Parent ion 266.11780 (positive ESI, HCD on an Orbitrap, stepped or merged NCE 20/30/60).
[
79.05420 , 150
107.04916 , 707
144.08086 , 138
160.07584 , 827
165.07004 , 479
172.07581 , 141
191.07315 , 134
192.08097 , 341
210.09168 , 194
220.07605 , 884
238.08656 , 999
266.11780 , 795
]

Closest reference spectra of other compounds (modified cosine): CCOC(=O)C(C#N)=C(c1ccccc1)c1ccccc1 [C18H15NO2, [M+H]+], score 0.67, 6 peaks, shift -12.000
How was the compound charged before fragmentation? [M+H]+
Which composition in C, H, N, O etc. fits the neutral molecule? C17H15NO2
Write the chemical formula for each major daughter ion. 238.08656 C15H12NO2+, 220.07605 C15H10NO+, 160.07584 C10H10NO+
Resolved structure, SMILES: CCOc1ccccc1C=C1C(=O)Nc2ccccc21
